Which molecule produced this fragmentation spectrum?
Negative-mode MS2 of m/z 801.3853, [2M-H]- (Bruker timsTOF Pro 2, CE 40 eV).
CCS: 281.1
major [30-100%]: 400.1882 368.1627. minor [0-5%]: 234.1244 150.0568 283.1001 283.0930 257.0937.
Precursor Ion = C42H53N6O10-
Formula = C21H27N3O5
Rdbe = 10
Smiles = C1(c2noc(C3(OC)CCN(C(=O)c4cc(C)ccc4O)CC3)n2)CCOCC1
